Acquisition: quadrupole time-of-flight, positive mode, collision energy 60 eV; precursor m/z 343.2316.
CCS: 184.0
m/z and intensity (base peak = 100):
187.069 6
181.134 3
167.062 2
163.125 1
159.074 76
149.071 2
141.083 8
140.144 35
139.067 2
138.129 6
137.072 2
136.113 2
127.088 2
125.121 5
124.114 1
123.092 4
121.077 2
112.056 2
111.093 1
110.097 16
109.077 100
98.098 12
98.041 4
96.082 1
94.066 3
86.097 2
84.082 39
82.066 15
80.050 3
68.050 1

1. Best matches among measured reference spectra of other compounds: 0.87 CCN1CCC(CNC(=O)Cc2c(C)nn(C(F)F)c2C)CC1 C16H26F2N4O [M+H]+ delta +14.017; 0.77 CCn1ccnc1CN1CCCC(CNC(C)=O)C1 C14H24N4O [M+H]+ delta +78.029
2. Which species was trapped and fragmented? [M+H]+
3. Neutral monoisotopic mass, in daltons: 342.2231
4. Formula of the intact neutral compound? C17H28F2N4O
5. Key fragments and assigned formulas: 159.074 C7H9F2N2+; 140.144 C9H18N+; 110.097 C7H12N+; 84.082 C5H10N+; 82.066 C5H8N+
6. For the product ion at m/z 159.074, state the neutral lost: C10H20N2O
7. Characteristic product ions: 84.082 = tetrahydropyridinium (piperidine type)
8. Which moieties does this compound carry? amide; tertiary amine; piperidine; pyrazole
9. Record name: 2-[1-(difluoromethyl)-3,5-dimethyl-1H-pyrazol-4-yl]-N-[1-(2-methylpropyl)piperidin-4-yl]acetamide
10. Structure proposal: Cc1nn(C(F)F)c(C)c1CC(=O)NC1CCN(CC(C)C)CC1
